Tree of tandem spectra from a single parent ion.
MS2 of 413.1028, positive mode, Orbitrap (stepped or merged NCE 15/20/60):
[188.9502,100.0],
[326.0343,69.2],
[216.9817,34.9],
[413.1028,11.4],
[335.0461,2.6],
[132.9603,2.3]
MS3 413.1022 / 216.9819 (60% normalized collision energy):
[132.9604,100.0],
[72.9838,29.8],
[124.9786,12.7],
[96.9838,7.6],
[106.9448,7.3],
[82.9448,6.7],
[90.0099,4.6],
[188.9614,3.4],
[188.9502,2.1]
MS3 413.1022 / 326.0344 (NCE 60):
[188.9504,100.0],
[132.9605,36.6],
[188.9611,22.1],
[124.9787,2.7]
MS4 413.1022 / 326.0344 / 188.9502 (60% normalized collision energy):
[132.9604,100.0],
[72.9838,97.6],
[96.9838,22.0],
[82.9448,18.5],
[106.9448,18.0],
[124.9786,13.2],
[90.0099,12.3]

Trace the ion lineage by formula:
C19H23Cl2N2O4+, minus C10H16N2O2 gives C9H7Cl2O2+
C19H23Cl2N2O4+, minus C4H9NO gives C15H14Cl2NO3+, minus C8H11NO gives C7H3Cl2O2+
By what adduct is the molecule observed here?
[M+H]+
Molecular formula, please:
C19H22Cl2N2O4
Resolved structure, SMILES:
CCOc1c(Cl)cc(C(=O)NCC(c2ccco2)N2CCOCC2)cc1Cl
What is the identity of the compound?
3,5-dichloro-4-ethoxy-N-[2-(furan-2-yl)-2-(morpholin-4-yl)ethyl]benzamide
